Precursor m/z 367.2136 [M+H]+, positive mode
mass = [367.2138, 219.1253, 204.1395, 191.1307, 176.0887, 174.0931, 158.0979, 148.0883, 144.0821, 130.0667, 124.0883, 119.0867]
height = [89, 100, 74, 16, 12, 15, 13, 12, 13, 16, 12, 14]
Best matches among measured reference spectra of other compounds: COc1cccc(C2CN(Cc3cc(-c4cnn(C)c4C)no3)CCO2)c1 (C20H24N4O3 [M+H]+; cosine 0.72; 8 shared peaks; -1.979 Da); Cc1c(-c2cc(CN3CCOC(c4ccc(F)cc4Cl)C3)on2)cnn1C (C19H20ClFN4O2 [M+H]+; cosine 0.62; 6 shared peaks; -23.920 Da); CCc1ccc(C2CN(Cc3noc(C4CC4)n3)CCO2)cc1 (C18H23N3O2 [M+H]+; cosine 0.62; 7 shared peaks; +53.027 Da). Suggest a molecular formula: C21H26N4O2. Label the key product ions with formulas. 219.1253 C11H15N4O+; 204.1395 C13H18NO+; 191.1307 C10H15N4+. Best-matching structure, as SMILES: CCc1ccc(C2CN(Cc3cc(-c4cnn(C)c4C)no3)CCO2)cc1. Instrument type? Bruker timsTOF Pro 2. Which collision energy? stepped 20/40/60 eV. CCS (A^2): 203.8.
